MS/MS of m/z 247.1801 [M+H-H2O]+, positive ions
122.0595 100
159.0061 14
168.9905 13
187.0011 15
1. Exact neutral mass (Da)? 264.1838
2. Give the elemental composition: C15H24N2O2
3. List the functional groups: amide, alcohol
4. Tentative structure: Cc1ccc(C(=O)NCC2(O)CCCCCC2)n1C
5. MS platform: Orbitrap ID-X
6. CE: NCE 30
